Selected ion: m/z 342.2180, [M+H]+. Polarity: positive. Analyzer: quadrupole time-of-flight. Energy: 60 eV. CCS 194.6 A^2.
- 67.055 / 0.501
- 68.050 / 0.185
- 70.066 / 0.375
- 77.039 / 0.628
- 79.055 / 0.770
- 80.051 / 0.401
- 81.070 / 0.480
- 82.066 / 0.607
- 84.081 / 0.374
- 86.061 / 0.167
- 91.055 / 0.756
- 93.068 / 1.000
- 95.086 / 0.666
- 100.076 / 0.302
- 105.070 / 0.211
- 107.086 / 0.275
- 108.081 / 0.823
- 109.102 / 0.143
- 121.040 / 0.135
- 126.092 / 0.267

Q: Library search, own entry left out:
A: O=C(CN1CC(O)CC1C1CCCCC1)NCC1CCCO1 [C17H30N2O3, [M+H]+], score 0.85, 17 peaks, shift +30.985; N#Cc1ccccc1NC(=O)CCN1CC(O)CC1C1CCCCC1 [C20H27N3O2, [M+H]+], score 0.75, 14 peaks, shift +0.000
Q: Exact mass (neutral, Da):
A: 341.2103
Q: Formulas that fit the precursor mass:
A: C11H29FN7O2P (+0.8 ppm), C20H27N3O2 (+1.2 ppm), C15H27F4N3O (+5.0 ppm); 28 CHNOPSFCl formulas within 10 ppm
Q: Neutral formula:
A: C20H27N3O2
Q: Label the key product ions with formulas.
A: 108.081 C7H10N+, 95.086 C7H11+, 93.068 C7H9+, 91.055 C7H7+, 82.066 C5H8N+, 79.055 C6H7+, 77.039 C6H5+, 67.055 C5H7+
Q: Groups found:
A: tertiary amine, nitrile, pyridine, pyrrolidine
Q: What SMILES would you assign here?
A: N#Cc1ccc(OC2CCN(CC3CCC4(CCCCC4)O3)C2)nc1
